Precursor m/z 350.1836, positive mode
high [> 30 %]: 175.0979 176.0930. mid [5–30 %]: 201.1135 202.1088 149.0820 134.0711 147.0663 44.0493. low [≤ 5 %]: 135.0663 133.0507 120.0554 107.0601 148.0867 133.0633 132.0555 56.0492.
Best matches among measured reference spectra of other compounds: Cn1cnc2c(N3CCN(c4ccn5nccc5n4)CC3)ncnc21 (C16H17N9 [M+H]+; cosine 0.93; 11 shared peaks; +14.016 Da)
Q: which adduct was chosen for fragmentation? [M+H]+
Top-ranked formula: C17H19N9
Any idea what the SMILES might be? Cc1cc2c(N3CCN(c4ncnc5c4ncn5C)CC3)nccn2n1
MS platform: Orbitrap ID-X
Energy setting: NCE 60
